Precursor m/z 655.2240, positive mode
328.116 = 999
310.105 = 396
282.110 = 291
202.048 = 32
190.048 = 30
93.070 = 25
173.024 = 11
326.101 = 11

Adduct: [2M+H]+
Formula: C16H16F3NO3
Smiles: O=C(O)C1CC2CCC1N(C(=O)c1ccc(C(F)F)cc1F)C2
Instrument: Bruker timsTOF Pro 2
Collision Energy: 40 eV
Ccs: 239.1
